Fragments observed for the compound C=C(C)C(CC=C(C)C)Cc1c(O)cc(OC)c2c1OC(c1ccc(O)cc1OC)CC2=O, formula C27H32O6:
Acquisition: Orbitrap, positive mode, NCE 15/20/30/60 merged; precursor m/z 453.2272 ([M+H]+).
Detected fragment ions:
137.0596:44
151.0389:33
151.0753:25
162.0313:20
177.0549:124
179.0341:1000
197.0447:138
303.1601:68
329.1026:166
453.2281:93
